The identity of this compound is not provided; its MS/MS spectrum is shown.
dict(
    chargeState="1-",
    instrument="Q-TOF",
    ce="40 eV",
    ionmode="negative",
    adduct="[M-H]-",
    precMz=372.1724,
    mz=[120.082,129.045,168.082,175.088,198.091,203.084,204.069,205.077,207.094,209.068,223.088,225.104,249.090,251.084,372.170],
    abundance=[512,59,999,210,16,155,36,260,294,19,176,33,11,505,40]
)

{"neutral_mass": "373.1790", "precursor_ion": "C23H22N3O2-", "fragments": "251.084 C15H11N2O2-; 223.088 C14H11N2O-; 207.094 C14H11N2-; 205.077 C14H9N2-; 203.084 C11H11N2O2-; 175.088 C10H11N2O-; 168.082 C12H10N-; 120.082 C8H10N-", "formula": "C23H23N3O2", "rdbe": "14", "smiles": "CCc1ccccc1NC(=O)CNC(=O)c1ccc(-c2ccccc2)nc1C"}
